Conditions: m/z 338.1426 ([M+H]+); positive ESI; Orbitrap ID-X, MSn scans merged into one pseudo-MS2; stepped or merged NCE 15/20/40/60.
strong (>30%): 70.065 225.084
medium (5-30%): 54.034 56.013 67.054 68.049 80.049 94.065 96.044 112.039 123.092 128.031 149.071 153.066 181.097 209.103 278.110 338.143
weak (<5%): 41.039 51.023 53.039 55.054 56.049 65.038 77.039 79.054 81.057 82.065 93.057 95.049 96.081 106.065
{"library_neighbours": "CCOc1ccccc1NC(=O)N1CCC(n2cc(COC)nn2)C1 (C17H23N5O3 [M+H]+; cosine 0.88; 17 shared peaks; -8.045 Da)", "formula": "C15H17F2N5O2", "fragments": "225.084 C11H11F2N2O+, 209.103 C9H13N4O2+, 149.071 C8H9N2O+, 96.044 C5H6NO+, 70.065 C4H8N+", "diagnostic_ions": "77.039 = phenyl; 70.065 = pyrrolinium (proline/pyrrolidine immonium)", "rdbe": "9", "smiles": "COCc1cn(C2CCN(C(=O)Nc3c(F)cccc3F)C2)nn1"}
